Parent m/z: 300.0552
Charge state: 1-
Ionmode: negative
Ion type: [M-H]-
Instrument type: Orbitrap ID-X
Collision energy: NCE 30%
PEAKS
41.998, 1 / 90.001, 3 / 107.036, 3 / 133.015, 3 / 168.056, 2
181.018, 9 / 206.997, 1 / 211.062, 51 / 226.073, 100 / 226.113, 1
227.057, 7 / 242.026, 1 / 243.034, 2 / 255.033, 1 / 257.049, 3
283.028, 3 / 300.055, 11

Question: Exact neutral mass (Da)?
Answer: 301.0633
Question: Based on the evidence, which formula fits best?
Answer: C13H11N5O2S
Question: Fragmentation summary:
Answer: 211.062 C11H7N4O-, 181.018 C6H5N4OS-, 133.015 C5HN4O-
Question: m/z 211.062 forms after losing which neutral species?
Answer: C2H3NOS
Question: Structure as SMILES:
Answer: NC(=O)CSc1nc2[nH]ncc2c(=O)n1-c1ccccc1
